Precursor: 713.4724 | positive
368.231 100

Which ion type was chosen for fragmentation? [2M+Na]+
Empirical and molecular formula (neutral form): C20H31N3O2
Annotated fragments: 368.231 C20H31N3NaO2+
MS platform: Bruker timsTOF Pro 2
Which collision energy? 40 eV
Collision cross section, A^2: 280.2
